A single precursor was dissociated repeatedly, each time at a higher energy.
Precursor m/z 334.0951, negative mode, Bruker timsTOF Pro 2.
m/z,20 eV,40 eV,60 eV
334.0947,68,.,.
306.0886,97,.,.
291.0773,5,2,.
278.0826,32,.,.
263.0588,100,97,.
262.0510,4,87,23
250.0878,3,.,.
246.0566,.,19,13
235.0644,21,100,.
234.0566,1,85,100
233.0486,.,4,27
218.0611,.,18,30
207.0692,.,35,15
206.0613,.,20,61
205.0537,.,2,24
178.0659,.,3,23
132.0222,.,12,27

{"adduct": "[M-H]-", "formula": "C17H13N5O3", "smiles": "COc1ccc2occ(C(=O)Nc3cccc(-c4nnn[nH]4)c3)c2c1"}
